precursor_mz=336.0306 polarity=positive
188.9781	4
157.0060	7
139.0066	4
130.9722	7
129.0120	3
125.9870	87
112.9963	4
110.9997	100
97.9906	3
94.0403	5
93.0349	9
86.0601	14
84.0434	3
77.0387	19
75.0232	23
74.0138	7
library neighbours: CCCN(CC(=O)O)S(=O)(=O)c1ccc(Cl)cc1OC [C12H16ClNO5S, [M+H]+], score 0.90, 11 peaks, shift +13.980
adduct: [M+H]+
neutral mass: 335.0230
candidate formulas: C12H14ClNO6S (+0.9 ppm), C7H9ClF3N5O5 (-3.3 ppm), C9H13Cl2F2N3O4 (-5.4 ppm), C12H15FNO3PS2 (+5.4 ppm), C13H9N3O6S (+6.3 ppm); 102 CHNOPSFCl formulas within 10 ppm
formula: C12H14ClNO6S
fragments: 188.9781 C7H6ClO2S+; 130.9722 C5H4ClS+; 110.9997 C6H4Cl+; 93.0349 C6H5O+; 86.0601 C4H8NO+; 77.0387 C6H5+; 75.0232 C6H3+; 74.0138 C6H2+
diagnostic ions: 77.0387 = phenyl
groups: carboxylic acid, methoxy, sulfonamide, benzene ring, morpholine, aryl chloride
smiles: COc1cc(Cl)ccc1S(=O)(=O)N1CCOCC1C(=O)O
instrument: Bruker timsTOF Pro 2
collision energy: 60 eV
ccs: 164.6
